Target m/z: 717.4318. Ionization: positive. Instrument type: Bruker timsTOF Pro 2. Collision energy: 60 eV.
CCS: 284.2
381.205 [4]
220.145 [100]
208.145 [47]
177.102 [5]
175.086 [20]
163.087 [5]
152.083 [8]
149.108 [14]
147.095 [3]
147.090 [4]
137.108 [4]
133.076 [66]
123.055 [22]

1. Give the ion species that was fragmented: [2M+H]+
2. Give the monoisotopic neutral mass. 358.2117
3. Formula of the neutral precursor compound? C18H26N6O2
4. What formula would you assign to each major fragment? 220.145 C12H18N3O+, 208.145 C11H18N3O+, 175.086 C10H11N2O+, 163.087 C9H11N2O+, 152.083 C7H10N3O+, 149.108 C9H13N2+, 133.076 C8H9N2+, 123.055 C6H7N2O+
5. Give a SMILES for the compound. CCN1C(=O)CCC(CNC(=O)c2cc(C)n(C)n2)C1c1cnn(C)c1
